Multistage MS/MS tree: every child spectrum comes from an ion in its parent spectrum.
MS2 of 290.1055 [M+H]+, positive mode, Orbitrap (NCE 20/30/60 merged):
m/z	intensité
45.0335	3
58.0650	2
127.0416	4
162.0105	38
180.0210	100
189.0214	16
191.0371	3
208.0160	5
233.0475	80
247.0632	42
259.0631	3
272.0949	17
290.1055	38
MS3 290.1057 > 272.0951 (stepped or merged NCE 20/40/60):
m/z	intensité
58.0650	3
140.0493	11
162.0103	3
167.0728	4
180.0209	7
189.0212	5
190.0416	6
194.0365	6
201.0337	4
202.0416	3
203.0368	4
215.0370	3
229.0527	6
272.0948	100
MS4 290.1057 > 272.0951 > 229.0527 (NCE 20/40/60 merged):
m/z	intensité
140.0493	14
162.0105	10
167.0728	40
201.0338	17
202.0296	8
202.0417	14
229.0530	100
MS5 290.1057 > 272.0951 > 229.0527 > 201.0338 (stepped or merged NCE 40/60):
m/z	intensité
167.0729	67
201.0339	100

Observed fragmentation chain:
C15H17ClN3O+ -(H2O)-> C15H15ClN3+ -(C2H5N)-> C13H10ClN2+ -(CH2N)-> C12H8ClN+
Empirical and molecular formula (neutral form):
C15H16ClN3O
Proposed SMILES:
CN1CCN(C(=O)c2cc(Cl)c3ccccc3n2)CC1
